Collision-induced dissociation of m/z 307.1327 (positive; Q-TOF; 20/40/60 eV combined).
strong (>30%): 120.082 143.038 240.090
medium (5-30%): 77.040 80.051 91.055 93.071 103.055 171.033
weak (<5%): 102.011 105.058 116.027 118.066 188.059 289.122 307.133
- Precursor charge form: [M+H]+
- What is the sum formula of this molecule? C15H19ClN4O
- What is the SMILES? Cc1nn(CC(=O)N2CCCC2c2ccc[nH]2)c(C)c1Cl
